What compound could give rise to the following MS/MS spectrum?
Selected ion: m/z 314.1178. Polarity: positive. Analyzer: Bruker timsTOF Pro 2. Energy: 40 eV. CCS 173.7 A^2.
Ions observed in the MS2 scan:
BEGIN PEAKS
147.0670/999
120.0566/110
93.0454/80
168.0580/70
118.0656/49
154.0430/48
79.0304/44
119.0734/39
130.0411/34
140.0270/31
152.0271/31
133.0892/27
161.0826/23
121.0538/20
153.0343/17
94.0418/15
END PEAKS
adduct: [M+H]+
formula: C16H16ClN5
name: 3-[4-(3-chlorophenyl)-2-methylpiperazin-1-yl]pyrazine-2-carbonitrile
smiles: CC1CN(c2cccc(Cl)c2)CCN1c1nccnc1C#N
